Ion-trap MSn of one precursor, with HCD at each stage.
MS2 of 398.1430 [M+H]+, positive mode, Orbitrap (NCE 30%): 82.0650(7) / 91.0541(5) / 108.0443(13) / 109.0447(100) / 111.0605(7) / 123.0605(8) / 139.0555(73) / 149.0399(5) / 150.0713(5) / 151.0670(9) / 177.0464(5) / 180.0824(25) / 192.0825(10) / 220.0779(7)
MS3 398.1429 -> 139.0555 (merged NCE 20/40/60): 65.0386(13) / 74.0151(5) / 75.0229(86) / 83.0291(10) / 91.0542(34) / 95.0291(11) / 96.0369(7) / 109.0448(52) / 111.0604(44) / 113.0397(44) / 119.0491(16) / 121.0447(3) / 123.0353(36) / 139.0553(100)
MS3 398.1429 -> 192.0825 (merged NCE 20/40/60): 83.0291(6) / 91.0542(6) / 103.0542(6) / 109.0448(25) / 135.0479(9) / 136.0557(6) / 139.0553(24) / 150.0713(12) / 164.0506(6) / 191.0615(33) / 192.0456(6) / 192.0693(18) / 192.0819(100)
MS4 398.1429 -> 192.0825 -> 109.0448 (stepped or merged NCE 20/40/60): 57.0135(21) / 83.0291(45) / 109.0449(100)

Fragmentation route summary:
C20H18F2N5O2+ -(C12H10FN5O)-> C8H8FO+
- Chemical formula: C20H17F2N5O2
- Annotated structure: n1nc(-c2nc(Cc3cccc(F)c3)no2)c(C)n1CCOc1ccc(F)cc1
